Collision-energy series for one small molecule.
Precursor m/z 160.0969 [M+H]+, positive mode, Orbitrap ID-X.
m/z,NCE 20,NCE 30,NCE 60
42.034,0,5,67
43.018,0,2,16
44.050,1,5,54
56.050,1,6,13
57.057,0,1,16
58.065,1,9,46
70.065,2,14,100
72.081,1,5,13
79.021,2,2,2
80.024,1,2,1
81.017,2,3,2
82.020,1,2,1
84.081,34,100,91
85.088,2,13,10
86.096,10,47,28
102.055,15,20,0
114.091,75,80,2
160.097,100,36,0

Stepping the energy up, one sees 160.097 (C7H14NO3+) lose its lead to 70.065 (C4H8N+).
Q: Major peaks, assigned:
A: 114.091 C6H12NO+; 102.055 C4H8NO2+; 86.096 C5H12N+; 85.088 C5H11N+; 84.081 C5H10N+; 72.081 C4H10N+; 70.065 C4H8N+; 58.065 C3H8N+
Q: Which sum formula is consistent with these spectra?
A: C7H13NO3
Q: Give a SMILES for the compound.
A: CC1CN(C)CC(C(=O)O)O1
